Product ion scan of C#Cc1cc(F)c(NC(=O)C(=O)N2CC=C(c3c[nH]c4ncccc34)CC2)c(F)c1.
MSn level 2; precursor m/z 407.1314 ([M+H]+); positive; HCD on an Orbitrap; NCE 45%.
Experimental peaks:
{"m_z": [171.092, 200.118, 228.113, 183.092, 82.065, 110.060, 157.076, 198.102, 119.060, 145.076, 169.076, 156.068, 168.068, 80.049, 287.057, 269.046], "y": [100, 93, 72, 37, 32, 26, 15, 6, 6, 6, 5, 3, 3, 3, 3, 3], "annotation": ["C11H11N2+", "C12H14N3+", "C13H14N3O+", "C12H11N2+", "C5H8N+", "C6H8NO+", "C10H9N2+", "C12H12N3+", "C7H7N2+", "C9H9N2+", "C11H9N2+", "C10H8N2+", "C11H8N2+", "C5H6N+", "", ""]}
